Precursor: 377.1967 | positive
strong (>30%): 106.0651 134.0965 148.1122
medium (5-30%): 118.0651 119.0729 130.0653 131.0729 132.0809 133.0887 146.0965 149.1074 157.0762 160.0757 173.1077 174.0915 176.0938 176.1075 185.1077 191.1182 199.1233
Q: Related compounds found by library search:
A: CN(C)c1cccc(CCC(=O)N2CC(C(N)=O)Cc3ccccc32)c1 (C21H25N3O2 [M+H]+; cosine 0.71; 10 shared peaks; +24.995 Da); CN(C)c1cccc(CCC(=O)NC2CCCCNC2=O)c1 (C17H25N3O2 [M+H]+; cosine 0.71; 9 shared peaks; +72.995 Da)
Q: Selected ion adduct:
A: [M+H]+
Q: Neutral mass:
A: 376.1899
Q: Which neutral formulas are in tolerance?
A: C22H24N4O2 (-1.3 ppm), C11H26F2N6O6 (+3.3 ppm), C19H25FN4O3 (-4.4 ppm), C15H29N4O5P (+5.0 ppm); 34 CHNOPSFCl formulas within 5 ppm
Q: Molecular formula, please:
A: C22H24N4O2
Q: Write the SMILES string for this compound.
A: CN(C)c1cccc(CCc2nc(C3CC(=O)N(c4ccccc4)C3)no2)c1
Q: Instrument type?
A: Orbitrap ID-X
Q: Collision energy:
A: NCE 60
